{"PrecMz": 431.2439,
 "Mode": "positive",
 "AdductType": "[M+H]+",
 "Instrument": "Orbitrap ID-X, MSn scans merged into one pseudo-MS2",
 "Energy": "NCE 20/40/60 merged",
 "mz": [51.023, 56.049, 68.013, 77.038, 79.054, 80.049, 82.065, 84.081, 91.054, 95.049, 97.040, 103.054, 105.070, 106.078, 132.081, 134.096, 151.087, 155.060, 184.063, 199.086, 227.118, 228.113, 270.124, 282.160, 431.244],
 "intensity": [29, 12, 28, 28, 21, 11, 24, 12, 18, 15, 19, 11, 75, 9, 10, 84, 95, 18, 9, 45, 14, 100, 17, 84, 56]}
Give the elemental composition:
C26H30N4O2
Looking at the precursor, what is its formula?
C26H31N4O2+
Top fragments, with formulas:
282.160 C17H20N3O+, 228.113 C13H14N3O+, 199.086 C12H11N2O+, 151.087 C8H11N2O+, 134.096 C9H12N+, 105.070 C8H9+, 68.013 C3H2NO+, 51.023 C4H3+
Seeing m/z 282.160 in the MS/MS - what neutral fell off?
C9H11NO
Notes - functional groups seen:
amide; benzene ring; piperidine; pyrimidine
Q: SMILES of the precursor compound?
Cc1cc(C)cc(Oc2cc(N3CCC(C(=O)NCCc4ccccc4)CC3)ncn2)c1
